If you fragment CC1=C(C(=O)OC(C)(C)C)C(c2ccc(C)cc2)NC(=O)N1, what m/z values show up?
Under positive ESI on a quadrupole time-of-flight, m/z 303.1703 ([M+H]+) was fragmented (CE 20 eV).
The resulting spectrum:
145.0661 4; 158.0975 3 C11H12N+; 169.0655 3 C12H9O+; 186.0924 24 C12H12NO+; 204.1027 22 C12H14NO2+; 229.0985 4 C13H13N2O2+; 247.1090 100 C13H15N2O3+; 303.1709 2 C17H23N2O3+
